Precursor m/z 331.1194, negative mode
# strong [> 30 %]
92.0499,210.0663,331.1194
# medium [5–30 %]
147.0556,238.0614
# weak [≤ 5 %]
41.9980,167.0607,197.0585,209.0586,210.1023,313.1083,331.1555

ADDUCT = [M-H]-
FORMULA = C19H16N4O2
DIAGNOSTIC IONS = 41.9980 = cyanate
SMILES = Cc1ccc2ncc3c(=O)n(CC(=O)Nc4ccccc4)[nH]c3c2c1
NAME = 2-{8-METHYL-3-OXO-2H,3H,5H-PYRAZOLO[4,3-C]QUINOLIN-2-YL}-N-PHENYLACETAMIDE
INSTRUMENT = Orbitrap ID-X
COLLISION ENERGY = merged NCE 20/45/60
